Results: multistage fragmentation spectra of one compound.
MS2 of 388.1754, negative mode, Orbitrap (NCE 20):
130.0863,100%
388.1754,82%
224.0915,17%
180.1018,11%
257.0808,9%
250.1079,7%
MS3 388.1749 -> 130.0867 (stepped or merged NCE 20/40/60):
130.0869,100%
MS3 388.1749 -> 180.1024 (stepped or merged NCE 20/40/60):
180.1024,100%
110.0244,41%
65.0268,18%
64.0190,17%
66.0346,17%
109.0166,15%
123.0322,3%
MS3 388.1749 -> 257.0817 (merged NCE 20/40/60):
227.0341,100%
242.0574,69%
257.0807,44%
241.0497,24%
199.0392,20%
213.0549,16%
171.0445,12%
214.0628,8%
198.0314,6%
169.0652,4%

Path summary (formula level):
C21H26NO6- -(C15H14O4)-> C6H12NO2-
C21H26NO6- -(C6H13NO2)-> C15H13O4-
Question: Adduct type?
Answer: [M-H]-
Question: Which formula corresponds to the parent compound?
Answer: C21H27NO6
Question: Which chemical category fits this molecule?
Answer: Organic acids and derivatives > Carboxylic acids and derivatives > Amino acids, peptides, and analogues
Question: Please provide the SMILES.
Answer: COc1ccc2c(C)c(CCC(=O)NC(CC(C)C)C(=O)O)c(=O)oc2c1C
Question: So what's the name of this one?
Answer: EiM07-28543
